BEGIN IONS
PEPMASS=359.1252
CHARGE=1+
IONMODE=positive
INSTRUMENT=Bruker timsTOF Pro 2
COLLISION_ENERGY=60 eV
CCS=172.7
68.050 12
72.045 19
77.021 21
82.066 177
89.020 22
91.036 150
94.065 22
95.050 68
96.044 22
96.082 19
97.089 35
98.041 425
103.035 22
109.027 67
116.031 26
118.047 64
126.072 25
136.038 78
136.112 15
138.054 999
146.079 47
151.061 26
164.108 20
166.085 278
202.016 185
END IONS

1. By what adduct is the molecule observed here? [M+H]+
2. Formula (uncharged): C13H21F3N2O4S
3. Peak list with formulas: 202.016 C5H7F3NO2S+; 166.085 C9H12NO2+; 138.054 C5H7F3N+; 91.036 C4H5F2+; 82.066 C5H8N+
4. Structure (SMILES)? CN(C)S(=O)(=O)C1CN(C(=O)C(O)C2CCC2)CC1C(F)(F)F
